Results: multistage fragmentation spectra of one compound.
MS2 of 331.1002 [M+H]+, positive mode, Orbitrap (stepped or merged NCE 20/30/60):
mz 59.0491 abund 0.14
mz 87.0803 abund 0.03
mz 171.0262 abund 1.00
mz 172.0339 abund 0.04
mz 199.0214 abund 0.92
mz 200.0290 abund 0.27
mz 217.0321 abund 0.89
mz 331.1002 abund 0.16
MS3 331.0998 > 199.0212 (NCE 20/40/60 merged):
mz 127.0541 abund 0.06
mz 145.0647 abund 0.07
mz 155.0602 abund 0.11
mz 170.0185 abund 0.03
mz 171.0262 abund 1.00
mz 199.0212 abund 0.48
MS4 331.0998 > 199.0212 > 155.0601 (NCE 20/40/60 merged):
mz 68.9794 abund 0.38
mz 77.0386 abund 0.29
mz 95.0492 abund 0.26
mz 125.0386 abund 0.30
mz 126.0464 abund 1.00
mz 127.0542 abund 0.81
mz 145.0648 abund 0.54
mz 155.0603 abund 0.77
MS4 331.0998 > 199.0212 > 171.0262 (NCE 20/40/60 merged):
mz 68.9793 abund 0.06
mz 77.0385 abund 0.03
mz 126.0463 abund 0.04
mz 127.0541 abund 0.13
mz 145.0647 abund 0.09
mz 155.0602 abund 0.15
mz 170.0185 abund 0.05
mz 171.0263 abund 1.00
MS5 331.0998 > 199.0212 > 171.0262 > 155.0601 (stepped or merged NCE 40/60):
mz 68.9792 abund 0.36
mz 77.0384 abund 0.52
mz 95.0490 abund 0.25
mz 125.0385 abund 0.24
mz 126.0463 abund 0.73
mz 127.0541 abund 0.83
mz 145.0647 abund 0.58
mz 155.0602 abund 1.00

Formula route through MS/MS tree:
C18H19O4S+ -(C6H12O3)-> C12H7OS+ -(CO)-> C11H7S+
What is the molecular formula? C18H18O4S. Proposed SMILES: CCOC(=O)C(C)(C)Oc1cccc2c3ccccc3[s+]([O-])c12.
